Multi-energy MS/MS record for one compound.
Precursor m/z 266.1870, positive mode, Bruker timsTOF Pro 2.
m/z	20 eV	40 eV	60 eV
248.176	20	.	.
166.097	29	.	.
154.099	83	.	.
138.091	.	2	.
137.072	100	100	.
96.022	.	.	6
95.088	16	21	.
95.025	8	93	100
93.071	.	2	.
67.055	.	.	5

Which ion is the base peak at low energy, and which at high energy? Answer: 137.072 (C7H9N2O+) and 95.025 (C4H3N2O+), respectively.
ADDUCT	[M+H]+
FRAGMENTS	248.176 C14H22N3O+, 166.097 C8H12N3O+, 154.099 C7H12N3O+, 137.072 C7H9N2O+, 95.025 C4H3N2O+
FORMULA	C14H23N3O2
SMILES	CC(C)n1ccc(C(=O)NCC2(O)CCCC2C)n1
